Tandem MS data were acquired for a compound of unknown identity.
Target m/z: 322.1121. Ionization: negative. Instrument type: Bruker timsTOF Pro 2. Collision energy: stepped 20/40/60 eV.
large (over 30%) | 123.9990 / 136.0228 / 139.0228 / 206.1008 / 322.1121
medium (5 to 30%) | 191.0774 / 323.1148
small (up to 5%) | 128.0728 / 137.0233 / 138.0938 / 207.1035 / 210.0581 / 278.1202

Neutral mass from [M-H]-: 322.1121 + 1.0073 = 323.1194 Da.
formula_candidates=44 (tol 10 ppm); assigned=C16H21NO4S; error=+0.8 ppm; rdbe=7
Identify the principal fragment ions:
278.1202 C15H20NO2S-, loss of carbon dioxide (CO2)
206.1008 C12H16NS-, loss of C4H4O4
191.0774 C11H13NS-, loss of C5H7O4
139.0228 C7H7OS-, loss of C9H13NO3
128.0728 C6H10NO2-, loss of C10H10O2S
123.9990 C6H4OS-, loss of C10H16NO3
Interpreted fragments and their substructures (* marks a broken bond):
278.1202 *C1CCCN(C(=O)C(C)Oc2ccc(SC)cc2)C1
139.0228 *Oc1ccc(SC)cc1
128.0728 *N1CCCC(C(=O)O)C1
123.9990 *Oc1ccc(S*)cc1
Our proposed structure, CSc1ccc(OC(C)C(=O)N2CCCC(C(=O)O)C2)cc1, matches the formula C16H21NO4S.
